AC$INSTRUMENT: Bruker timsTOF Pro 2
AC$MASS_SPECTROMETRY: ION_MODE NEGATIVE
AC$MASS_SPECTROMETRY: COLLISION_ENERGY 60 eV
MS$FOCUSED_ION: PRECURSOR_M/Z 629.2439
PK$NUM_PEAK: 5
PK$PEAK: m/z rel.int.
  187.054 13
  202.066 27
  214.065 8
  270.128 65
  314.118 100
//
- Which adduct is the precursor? [2M-H]-
- Monoisotopic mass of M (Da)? 315.1253
- Give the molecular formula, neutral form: C13H21N3O4S
- What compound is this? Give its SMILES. C1CC(C(=O)O)CCN1S(=O)(=O)c1cn(CC(C)C)cn1
- Identified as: 1-{[1-(2-methylpropyl)-1H-imidazol-4-yl]sulfonyl}piperidine-4-carboxylic acid
